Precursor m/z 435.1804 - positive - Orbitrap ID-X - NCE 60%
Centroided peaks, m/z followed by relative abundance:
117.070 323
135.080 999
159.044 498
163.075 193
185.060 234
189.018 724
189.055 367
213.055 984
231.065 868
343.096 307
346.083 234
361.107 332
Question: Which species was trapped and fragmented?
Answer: [M+H]+
Question: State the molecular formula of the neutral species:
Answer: C26H26O6
Question: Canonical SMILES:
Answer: COc1cc(O)ccc1-c1coc2c(CC=C(C)C)c3c(c(O)c2c1=O)C=CC(C)(C)O3
Question: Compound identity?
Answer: 3-(2-Methoxy-4-hydroxyphenyl)-5-hydroxy-8,8-dimethyl-10-prenyl-4H,8H-benzo[1,2-b:5,4-b']dipyran-4-one
